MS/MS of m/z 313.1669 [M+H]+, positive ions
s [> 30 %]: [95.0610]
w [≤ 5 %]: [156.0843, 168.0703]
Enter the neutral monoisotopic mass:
312.1586
What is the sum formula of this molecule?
C17H20N4O2
Composition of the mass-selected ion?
C17H21N4O2+
Which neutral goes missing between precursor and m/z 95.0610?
C12H14N2O2
Functional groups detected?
amide, lactam, benzene ring, pyrazole
Tentative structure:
n1cc(CN(C)C(=O)C2CN(C)C(=O)c3ccccc32)cn1C
Instrument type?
Bruker timsTOF Pro 2
CE:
60 eV
CCS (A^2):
244.9
